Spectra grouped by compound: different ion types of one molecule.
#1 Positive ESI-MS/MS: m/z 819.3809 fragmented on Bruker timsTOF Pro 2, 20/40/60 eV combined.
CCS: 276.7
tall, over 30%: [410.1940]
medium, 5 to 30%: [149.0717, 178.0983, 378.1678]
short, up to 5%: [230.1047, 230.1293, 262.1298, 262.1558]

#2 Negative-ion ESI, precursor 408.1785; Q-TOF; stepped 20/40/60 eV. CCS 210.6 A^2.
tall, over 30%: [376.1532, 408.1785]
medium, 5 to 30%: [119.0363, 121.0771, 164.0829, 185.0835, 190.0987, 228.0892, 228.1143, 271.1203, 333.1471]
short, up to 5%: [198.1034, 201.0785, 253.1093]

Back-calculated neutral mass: 409.1868 from 819.3809 as [2M+H]+, 409.1858 from 408.1785 as [M-H]-.
formula: C20H23N7O3
fragments: from the [2M+H]+ precursor, 410.1940 C20H24N7O3+; 378.1678 C19H20N7O2+; 230.1293 C13H16N3O+; 178.0983 C9H12N3O+; 149.0717 C8H9N2O+
name: 3-{4-methoxy-4-[3-(pyrazin-2-yl)-1,2,4-oxadiazol-5-yl]piperidine-1-carbonyl}-4,5,6,7-tetrahydro-2H-indazole
smiles: COC1(c2nc(-c3cnccn3)no2)CCN(C(=O)c2[nH]nc3c2CCCC3)CC1
